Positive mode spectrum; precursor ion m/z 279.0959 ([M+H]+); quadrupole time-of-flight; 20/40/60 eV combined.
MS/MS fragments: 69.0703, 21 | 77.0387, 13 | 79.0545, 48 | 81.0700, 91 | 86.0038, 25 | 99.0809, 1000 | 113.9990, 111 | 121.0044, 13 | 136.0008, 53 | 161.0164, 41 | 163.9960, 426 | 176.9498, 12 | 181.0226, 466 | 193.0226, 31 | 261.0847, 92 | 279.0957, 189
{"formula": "C11H13F3N2O3", "smiles": "CC1(CNC(=O)c2ncoc2C(F)(F)F)CCCO1"}
